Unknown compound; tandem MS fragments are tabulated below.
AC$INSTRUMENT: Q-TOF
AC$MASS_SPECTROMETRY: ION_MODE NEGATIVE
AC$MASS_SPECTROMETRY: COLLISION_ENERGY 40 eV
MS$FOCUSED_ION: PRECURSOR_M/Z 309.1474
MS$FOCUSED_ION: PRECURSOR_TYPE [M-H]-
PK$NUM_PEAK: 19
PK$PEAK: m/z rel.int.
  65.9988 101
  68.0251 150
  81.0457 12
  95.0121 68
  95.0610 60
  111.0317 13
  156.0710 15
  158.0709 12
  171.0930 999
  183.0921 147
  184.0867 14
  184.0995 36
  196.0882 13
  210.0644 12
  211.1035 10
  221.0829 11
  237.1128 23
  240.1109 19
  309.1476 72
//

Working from [M-H]-: M = 309.1474 + 1.0073 = 310.1547 Da.
Neutral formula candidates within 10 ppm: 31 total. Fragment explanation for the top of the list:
C8H20ClFN10 +0.6 ppm, 96%
C16H18N6O +1.5 ppm, 99%
C13H19FN6O2 -2.2 ppm, 97%
C10H20F2N6O3 -5.9 ppm, 97%
C9H23N6O4P +9.1 ppm, 98%
Rather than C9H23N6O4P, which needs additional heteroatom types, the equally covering C16H18N6O is selected (+1.5 ppm, RDBE 11).
Taking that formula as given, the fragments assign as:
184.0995 C12H12N2-, loss of C4H5N4O
183.0921 C12H11N2-, loss of C4H6N4O
171.0930 C11H11N2-, loss of C5H6N4O
95.0610 C5H7N2-, loss of C11H10N4O
95.0121 C3HN3O-, loss of C13H16N3
68.0251 C2H2N3-, loss of C14H15N3O
Annotation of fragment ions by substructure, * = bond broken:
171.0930 *c1ccc(-n2nc(C)cc2C)cc1
95.0610 *n1nc(C)cc1C
95.0121 *C(=O)c1c[nH]nn1
68.0251 *c1c[nH]nn1
Confirmed: Cc1cc(C)n(-c2ccc(C(C)NC(=O)c3c[nH]nn3)cc2)n1 (C16H18N6O).
